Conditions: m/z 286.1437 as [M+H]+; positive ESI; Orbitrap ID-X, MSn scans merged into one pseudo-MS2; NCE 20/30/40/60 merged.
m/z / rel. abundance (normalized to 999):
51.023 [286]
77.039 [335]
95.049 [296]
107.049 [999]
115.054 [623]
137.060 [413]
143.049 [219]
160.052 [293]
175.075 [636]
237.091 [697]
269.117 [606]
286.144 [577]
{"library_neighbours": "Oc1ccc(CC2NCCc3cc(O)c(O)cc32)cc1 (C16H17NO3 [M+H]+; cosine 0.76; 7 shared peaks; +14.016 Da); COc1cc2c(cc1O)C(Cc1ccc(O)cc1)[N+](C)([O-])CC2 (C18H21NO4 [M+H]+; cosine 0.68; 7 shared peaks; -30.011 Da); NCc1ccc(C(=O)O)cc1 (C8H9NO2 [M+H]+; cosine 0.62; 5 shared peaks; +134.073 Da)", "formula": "C17H19NO3", "precursor_ion": "C17H20NO3+", "rdbe": "9", "class": "Isoquinolines and derivatives", "name": "Coclaurine", "smiles": "N1CCc2cc(OC)c(O)cc2C1Cc1ccc(O)cc1"}
